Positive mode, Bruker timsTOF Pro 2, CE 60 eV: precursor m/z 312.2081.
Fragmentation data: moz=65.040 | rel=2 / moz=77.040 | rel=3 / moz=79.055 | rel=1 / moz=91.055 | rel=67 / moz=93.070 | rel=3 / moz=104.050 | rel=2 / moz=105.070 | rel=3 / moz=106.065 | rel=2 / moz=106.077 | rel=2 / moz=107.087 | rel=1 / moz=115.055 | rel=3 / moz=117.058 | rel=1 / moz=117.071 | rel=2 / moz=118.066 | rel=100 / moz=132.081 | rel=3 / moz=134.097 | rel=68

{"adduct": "[M+H]+", "formula": "C19H25N3O", "name": "4-[({[2-(dimethylamino)phenyl]methyl}(methyl)amino)methyl]-N-methylbenzamide", "smiles": "CNC(=O)c1ccc(CN(C)Cc2ccccc2N(C)C)cc1"}
